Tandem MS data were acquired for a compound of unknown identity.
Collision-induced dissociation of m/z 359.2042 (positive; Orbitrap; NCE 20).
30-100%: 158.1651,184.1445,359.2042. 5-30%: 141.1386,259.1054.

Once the [M+H]+ adduct is accounted for, M = 359.2042 - 1.0073 = 358.1969 Da.
Formula: C17H25F3N4O, -3.1 ppm, RDBE 6 (one of 22 candidates at 5 ppm).
Annotated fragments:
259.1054 C12H14F3N2O+, loss of C5H12N2
184.1445 C9H18N3O+, loss of C8H8F3N
158.1651 C8H20N3+, loss of C9H6F3NO
141.1386 C8H17N2+, loss of C9H9F3N2O
Give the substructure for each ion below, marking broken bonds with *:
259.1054 *CC(C)NC(=O)NCc1cccc(C(F)(F)F)c1
184.1445 *C(=O)NC(C)CN1CCN(C)CC1
158.1651 *NC(C)CN1CCN(C)CC1
141.1386 *C(C)CN1CCN(C)CC1
Spectrum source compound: CC(CN1CCN(C)CC1)NC(=O)NCc1cccc(C(F)(F)F)c1, C17H25F3N4O.
